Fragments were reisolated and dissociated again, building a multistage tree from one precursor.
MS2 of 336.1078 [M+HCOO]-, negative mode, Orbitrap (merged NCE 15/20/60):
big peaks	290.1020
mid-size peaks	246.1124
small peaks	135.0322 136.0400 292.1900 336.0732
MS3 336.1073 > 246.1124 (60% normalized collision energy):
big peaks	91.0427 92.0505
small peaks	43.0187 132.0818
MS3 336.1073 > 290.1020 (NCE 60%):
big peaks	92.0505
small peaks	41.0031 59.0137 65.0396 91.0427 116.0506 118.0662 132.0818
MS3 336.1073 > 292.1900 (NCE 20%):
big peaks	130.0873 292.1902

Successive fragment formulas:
C16H18NO7- -(C2H2O4)-> C14H16NO3-
C16H18NO7- -(CH2O2)-> C15H16NO5-
- Molecular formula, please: C15H17NO5
- Name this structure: Obscurolide A1
- Annotation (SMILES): CC(O)C=CC1OC(=O)CC1Nc1ccc(C(=O)O)cc1
